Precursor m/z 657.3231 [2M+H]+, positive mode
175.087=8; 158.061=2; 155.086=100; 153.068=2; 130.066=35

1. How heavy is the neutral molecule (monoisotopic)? 328.1576
2. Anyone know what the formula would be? C22H20N2O
3. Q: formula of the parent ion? C44H41N4O2+
4. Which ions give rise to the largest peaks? 175.087 C10H11N2O+; 155.086 C12H11+; 130.066 C9H8N+
5. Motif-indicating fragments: 130.066 = indolylmethyl (quinolinium)
6. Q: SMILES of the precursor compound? CC(NC(=O)Cc1c[nH]c2ccccc12)c1ccc2ccccc2c1
7. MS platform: Bruker timsTOF Pro 2
8. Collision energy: 60 eV
9. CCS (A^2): 245.9
